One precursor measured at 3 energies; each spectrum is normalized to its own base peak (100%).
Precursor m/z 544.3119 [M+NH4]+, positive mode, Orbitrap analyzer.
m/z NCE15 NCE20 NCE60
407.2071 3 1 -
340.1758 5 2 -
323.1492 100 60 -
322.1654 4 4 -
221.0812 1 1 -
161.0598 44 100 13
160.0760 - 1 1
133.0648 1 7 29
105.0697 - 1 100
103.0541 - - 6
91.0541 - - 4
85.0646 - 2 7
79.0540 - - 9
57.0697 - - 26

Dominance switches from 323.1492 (C17H23O6+) to 105.0697 (C8H9+) across the collision energy range.
Which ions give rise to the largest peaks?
323.1492 C17H23O6+, 161.0598 C10H9O2+, 133.0648 C9H9O+, 105.0697 C8H9+, 57.0697 C4H9+
What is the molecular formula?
C27H42O10
Best-matching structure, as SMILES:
C(C(=O)OCC1(O)C(OC(C)=O)CC2C(COC(=O)CC(C)C)=COC(OC(=O)CC(C)C)C21)C(C)C
